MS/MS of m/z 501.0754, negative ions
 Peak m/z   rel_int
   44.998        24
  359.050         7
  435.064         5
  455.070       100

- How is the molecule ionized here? [M+HCOO]-
- So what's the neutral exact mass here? 456.0773
- Write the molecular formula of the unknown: C19H20BrF3N4O
- Can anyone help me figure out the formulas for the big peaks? 455.070 C19H19BrF3N4O-, 435.064 C19H18BrF2N4O-, 359.050 C16H16BrN4O-
- Propose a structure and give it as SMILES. O=C(c1cc2n(n1)C(C(F)(F)F)CC(c1ccc(Br)cc1)N2)N1CCCCC1
- MS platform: Orbitrap ID-X
- Which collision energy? NCE 20%
